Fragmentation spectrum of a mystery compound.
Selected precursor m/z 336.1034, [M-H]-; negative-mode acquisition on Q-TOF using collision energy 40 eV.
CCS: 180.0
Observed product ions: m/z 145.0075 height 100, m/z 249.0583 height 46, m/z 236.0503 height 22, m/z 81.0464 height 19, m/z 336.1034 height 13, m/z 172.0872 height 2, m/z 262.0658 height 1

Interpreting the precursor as [M-H]- gives M = 336.1034 + 1.0073, i.e. 337.1107 Da.
Formula: C15H19N3O4S, +3.1 ppm, RDBE 8 (one of 69 candidates at 10 ppm).
MS2 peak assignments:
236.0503 C10H10N3O2S-, loss of C5H8O2
145.0075 C4H5N2O2S-, loss of C11H13NO2
81.0464 C4H5N2-, loss of C11H13NO4S
Structural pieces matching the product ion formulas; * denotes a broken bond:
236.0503 *c1ccc(NS(=O)(=O)c2ccnn2C)cc1
145.0075 *S(=O)(=O)c1ccnn1C
81.0464 *c1ccnn1C
Everything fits CCC(Cc1ccc(NS(=O)(=O)c2ccnn2C)cc1)C(=O)O, a C15H19N3O4S molecule.
